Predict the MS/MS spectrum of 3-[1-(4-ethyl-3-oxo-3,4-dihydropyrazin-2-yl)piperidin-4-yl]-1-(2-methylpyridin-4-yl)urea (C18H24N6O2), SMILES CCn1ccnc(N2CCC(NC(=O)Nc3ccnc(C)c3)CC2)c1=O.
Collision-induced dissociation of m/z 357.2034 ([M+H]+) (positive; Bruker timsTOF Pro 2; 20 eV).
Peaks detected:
109.076 2 (C6H9N2+) / 135.056 72 (C7H7N2O+) / 152.083 3 (C7H10N3O+) / 206.129 21 (C11H16N3O+) / 223.156 100 (C11H19N4O+)
CCS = 188.6
